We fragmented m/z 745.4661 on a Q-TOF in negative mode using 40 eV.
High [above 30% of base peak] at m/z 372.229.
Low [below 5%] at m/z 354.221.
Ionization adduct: [2M-H]-
Neutral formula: C21H31N3O3
Write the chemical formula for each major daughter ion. 372.229 C21H30N3O3-
rdbe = 8
